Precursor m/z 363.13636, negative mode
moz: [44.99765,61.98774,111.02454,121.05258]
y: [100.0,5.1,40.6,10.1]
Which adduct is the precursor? [M+HCOO]-
Neutral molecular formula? C17H19FN2O3
Parent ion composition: C18H20FN2O5-
2D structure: O=C(NCCOc1ccc(F)cc1)Nc1cc(C)ccc1OC
Instrument: Orbitrap ID-X
Energy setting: NCE 60
